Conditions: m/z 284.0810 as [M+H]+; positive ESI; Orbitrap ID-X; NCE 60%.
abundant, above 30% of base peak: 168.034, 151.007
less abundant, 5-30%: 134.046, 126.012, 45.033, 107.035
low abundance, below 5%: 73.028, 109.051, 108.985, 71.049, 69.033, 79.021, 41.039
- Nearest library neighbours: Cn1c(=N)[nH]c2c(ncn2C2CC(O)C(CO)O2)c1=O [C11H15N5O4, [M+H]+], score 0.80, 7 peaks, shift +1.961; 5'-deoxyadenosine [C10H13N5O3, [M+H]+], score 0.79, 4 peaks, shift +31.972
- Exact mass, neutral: 283.0739
- Anyone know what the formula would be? C10H13N5O3S
- Which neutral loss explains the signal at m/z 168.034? C5H8O3
- Functional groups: alcohol, thiol, imidazole, pyrimidine
- Which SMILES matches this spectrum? Nc1nc(S)c2ncn(C3CC(O)C(CO)O3)c2n1
